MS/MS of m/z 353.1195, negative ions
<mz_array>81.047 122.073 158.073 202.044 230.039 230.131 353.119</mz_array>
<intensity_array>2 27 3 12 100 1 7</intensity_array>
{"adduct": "[M-H]-", "formula": "C17H18N6OS", "fragments": "230.039 C11H8N3OS-; 202.044 C10H8N3S-; 158.073 C9H8N3-", "smiles": "Cc1cccc(-c2nnc(Sc3cc(C)nc(C)n3)n2CC(N)=O)c1", "name": "2-{3-[(2,6-dimethylpyrimidin-4-yl)sulfanyl]-5-(3-methylphenyl)-4H-1,2,4-triazol-4-yl}acetamide", "instrument": "Bruker timsTOF Pro 2", "collision_energy": "stepped 20/40/60 eV", "ccs": "192.8"}
